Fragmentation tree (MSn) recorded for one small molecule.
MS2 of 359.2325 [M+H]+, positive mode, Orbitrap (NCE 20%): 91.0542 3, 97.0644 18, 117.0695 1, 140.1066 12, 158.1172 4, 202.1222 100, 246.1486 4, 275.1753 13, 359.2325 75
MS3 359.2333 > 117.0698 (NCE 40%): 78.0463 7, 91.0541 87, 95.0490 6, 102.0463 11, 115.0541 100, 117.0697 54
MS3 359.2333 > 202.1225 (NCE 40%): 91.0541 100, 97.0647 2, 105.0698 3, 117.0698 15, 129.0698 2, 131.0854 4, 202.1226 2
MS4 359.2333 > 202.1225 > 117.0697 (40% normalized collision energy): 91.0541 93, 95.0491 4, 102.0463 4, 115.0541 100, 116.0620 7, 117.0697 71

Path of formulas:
C21H31N2O3+ -(C12H22N2O3)-> C9H9+
C21H31N2O3+ -(C8H15NO2)-> C13H16NO+ -(C4H7NO)-> C9H9+
Question: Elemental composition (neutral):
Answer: C21H30N2O3
Question: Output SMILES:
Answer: O=C(N1CCC(Cc2ccccc2)CC1)N1CCOC2(CCCOC2)C1
